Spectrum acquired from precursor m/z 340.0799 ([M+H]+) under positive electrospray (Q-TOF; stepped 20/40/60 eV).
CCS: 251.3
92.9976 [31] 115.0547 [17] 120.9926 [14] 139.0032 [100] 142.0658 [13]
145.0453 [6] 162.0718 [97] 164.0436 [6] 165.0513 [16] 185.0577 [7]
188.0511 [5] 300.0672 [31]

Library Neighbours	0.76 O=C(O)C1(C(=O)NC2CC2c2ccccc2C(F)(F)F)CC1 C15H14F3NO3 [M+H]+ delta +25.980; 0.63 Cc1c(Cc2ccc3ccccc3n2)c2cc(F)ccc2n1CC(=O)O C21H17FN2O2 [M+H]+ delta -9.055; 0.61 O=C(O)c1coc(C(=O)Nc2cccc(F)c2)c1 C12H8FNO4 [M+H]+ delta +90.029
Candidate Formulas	C9H12F3N7O2S (+0.3 ppm), C16H12F3NO4 (+2.3 ppm), C11H11ClFN9O (-9.7 ppm); 92 CHNOPSFCl formulas within 10 ppm
Formula	C16H12F3NO4
Smiles	O=C(O)c1coc(C(=O)NC2CC2c2ccccc2C(F)(F)F)c1
Name	5-({2-[2-(trifluoromethyl)phenyl]cyclopropyl}carbamoyl)furan-3-carboxylic acid
